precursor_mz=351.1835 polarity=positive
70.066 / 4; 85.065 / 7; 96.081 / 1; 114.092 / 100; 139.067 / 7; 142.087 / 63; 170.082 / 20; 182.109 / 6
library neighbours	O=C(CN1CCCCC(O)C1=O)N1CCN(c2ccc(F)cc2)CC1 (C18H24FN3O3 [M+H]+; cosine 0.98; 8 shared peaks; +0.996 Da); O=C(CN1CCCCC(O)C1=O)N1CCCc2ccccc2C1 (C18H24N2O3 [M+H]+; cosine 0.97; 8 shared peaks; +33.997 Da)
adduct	[M+H]+
formula	C17H23FN4O3
fragments	182.109 C9H13FN3+; 170.082 C8H12NO3+; 142.087 C7H12NO2+; 139.067 C7H8FN2+; 114.092 C6H12NO+; 85.065 C5H9O+; 70.066 C4H8N+
smiles	c1(N2CCN(C(=O)CN3CCCCC(O)C3=O)CC2)ncccc1F
instrument	Bruker timsTOF Pro 2
collision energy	40 eV
ccs	172.2
